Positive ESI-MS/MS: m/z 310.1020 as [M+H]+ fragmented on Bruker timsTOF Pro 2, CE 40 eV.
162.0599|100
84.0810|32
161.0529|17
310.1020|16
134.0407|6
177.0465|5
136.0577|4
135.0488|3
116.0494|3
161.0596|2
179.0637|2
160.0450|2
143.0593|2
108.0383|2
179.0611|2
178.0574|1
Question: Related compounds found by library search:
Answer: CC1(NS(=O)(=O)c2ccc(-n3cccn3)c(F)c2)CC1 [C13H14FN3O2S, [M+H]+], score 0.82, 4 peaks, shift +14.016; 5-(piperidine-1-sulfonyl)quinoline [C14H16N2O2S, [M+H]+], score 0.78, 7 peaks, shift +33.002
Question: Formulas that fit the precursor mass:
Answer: C14H16FN3O2S (0.0 ppm), C8H15F4N3O5 (-0.2 ppm), C11H17ClF5NO (+9.2 ppm); 48 CHNOPSFCl formulas within 10 ppm
Question: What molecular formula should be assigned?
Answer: C14H16FN3O2S
Question: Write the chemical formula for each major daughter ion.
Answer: 84.0810 C5H10N+
Question: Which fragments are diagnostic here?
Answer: 84.0810 = tetrahydropyridinium (piperidine type)
Question: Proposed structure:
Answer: c1ccn(-c2ccc(S(=O)(=O)N3CCCCC3)cc2F)n1
